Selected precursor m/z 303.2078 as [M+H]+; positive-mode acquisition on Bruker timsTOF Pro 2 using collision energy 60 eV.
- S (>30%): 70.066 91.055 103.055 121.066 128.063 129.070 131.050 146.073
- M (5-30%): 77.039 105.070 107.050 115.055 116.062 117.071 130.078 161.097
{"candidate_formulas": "C18H26N2O2 (+3.6 ppm), C13H26F4N2O (+7.9 ppm), C11H23FN8O (+8.7 ppm), C23H26 (-9.7 ppm); 13 CHNOPSFCl formulas within 10 ppm", "formula": "C18H26N2O2", "smiles": "COc1ccc(C2CCCN2C(=O)NC2CCCCC2)cc1"}
